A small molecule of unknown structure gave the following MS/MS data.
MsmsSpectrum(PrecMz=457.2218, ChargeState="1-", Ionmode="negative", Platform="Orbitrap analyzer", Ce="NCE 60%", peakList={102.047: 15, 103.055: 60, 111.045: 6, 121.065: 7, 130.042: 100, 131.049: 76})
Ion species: [M-H]-. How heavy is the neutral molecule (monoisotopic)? 458.2305. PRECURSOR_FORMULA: C26H33O7-. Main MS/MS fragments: 131.049 C9H7O-; 130.042 C9H6O-; 121.065 C8H9O-; 111.045 C6H7O2-; 103.055 C8H7-; 102.047 C8H6-. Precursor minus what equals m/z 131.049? C17H26O6. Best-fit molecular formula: C26H34O7. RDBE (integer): 10. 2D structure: COC1C(OC(=O)C=CC=CC=CC=CC(=O)O)CCC2(CO2)C1C1(C)OC1CC=C(C)C. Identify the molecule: fumagillin.
